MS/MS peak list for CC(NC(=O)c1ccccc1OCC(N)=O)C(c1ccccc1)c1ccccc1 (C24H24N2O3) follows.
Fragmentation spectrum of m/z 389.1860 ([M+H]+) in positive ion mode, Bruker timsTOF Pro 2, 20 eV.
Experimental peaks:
S (30-100%):
178.050 [C9H8NO3+]	195.117 [C15H15+]	212.144 [C15H18N+]	344.165 [C23H22NO2+]	389.186 [C24H25N2O3+]
M (5-30%):
91.055 [C7H7+]	121.029 [C7H5O2+]	150.055 [C8H8NO2+]	195.077 [C9H11N2O3+]	372.159 [C24H22NO3+]
W (0-5%):
117.070 [C9H9+]
Collision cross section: 197.4
